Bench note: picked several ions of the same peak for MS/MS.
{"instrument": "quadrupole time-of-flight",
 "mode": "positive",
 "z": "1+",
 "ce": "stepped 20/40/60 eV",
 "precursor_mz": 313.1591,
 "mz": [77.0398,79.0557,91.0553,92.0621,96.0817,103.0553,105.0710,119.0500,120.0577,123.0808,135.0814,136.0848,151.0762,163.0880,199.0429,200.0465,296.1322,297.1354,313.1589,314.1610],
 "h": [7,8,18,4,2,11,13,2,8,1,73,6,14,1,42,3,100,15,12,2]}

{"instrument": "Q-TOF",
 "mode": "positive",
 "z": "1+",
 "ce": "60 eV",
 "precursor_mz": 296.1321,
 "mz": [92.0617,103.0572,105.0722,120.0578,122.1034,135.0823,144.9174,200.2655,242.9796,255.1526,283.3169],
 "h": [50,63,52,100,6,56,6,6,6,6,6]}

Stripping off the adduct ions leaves 312.1518 from 313.1591 as [M+H]+; 312.1514 from 296.1321 as [M+H-NH3]+.
Best-fit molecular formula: C15H24N2O3S
Can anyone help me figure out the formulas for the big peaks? from the [M+H]+ precursor, 296.1322 C15H22NO3S+; 199.0429 C9H11O3S+; 135.0814 C9H11O+; 105.0710 C8H9+; 91.0553 C7H7+
Deduced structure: COc1cc(C)c(S(=O)(=O)N2CCC(CN)CC2)cc1C
